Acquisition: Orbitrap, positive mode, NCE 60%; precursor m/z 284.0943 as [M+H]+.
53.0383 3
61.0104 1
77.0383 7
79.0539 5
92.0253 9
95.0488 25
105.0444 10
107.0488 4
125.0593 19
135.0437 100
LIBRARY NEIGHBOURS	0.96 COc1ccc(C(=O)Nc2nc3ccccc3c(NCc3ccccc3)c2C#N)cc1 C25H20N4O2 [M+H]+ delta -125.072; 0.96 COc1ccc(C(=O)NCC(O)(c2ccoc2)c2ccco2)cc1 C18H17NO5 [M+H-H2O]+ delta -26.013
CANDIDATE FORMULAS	C6H12ClF2N9 (-0.7 ppm), C14H18FNS2 (+2.0 ppm), C11H19F2NOS2 (-2.1 ppm), C13H17NO4S (-2.8 ppm); 12 CHNOPSFCl formulas within 5 ppm
FORMULA	C13H17NO4S
FRAGMENTS	135.0437 C8H7O2+; 95.0488 C6H7O+; 92.0253 C6H4O+; 79.0539 C6H7+; 77.0383 C6H5+
SMILES	COc1ccc(C(=O)NC(CCSC)C(=O)O)cc1
NAME	2-[(4-methoxyphenyl)formamido]-4-(methylsulfanyl)butanoic acid
